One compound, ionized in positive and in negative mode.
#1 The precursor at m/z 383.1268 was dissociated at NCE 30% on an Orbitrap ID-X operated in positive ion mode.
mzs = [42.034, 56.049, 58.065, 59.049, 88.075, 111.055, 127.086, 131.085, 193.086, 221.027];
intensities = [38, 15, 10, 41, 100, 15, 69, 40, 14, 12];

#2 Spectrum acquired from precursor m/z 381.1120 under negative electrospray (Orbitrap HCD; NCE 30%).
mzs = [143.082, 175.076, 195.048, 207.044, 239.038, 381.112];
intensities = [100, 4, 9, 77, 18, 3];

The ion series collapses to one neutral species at 382.1195 from 383.1268 as [M+H]+, 382.1193 from 381.1120 as [M-H]-.
FORMULA: C17H22N2O6S
FRAGMENTS: from the [M-H]- precursor, 239.038 C11H11O4S-, 207.044 C6H11N2O4S-, 195.048 C10H11O2S-, 175.076 C11H11O2-, 143.082 C6H11N2O2-
SMILES: COCCN1CN(S(=O)(=O)c2cc(C(=O)O)cc3c2CCCC3)CC1=O
